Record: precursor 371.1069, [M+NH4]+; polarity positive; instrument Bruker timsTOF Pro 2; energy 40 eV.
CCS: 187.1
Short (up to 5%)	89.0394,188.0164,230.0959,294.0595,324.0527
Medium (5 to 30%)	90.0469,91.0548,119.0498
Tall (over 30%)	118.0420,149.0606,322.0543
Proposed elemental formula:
C19H15NO4S
Annotation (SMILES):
O=C(OC)c1cccc(CN2c3cccc4cccc(c34)S2(=O)=O)c1
